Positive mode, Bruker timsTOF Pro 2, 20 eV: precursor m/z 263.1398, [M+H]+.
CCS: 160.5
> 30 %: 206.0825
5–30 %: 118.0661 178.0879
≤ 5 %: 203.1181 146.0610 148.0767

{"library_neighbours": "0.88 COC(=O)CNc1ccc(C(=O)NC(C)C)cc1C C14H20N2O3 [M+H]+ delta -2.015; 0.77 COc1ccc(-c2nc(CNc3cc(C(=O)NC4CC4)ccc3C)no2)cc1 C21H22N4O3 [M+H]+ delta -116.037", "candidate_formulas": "C14H18N2O3 (+3.0 ppm), C12H20F2N2S (+3.8 ppm), C9H18F4N2O2 (+7.9 ppm), C14H21ClF2 (+9.7 ppm); 14 CHNOPSFCl formulas within 10 ppm", "formula": "C14H18N2O3", "groups": "ester, amide, methoxy, aniline nitrogen, benzene ring", "smiles": "COC(=O)CNc1cc(C(=O)NC2CC2)ccc1C"}
